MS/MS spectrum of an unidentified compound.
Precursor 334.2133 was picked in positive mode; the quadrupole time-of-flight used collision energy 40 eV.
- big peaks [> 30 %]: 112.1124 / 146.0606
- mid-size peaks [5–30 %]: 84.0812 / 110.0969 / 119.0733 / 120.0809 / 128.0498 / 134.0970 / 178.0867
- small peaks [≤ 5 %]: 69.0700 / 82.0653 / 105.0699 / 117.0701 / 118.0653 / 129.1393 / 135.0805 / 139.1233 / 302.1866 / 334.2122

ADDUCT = [M+H]+
FORMULA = C18H27N3O3
GROUPS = amide; methoxy; tertiary amine; carbamate; benzene ring; piperidine
SMILES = CCN1CCC(NC(=O)C(Cc2ccccc2)NC(=O)OC)CC1
